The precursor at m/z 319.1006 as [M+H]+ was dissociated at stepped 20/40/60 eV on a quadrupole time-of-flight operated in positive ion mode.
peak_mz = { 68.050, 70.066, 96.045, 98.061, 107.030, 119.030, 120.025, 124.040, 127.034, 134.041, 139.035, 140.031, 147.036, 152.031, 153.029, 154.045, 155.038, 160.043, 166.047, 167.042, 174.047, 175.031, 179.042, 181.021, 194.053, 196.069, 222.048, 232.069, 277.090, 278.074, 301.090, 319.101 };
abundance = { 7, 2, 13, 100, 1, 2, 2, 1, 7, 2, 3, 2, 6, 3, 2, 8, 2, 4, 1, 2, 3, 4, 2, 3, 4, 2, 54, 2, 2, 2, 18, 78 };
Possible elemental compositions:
C16H16FN2O2P (-0.1 ppm), C15H12F2N4O2 (+1.5 ppm), C14H14N4O5 (-9.7 ppm); 71 CHNOPSFCl formulas within 10 ppm
What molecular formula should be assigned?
C15H12F2N4O2
Identify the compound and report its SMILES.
Cc1nc(C)c(C(=O)Nc2cc(-c3c(F)cccc3F)[nH]n2)o1
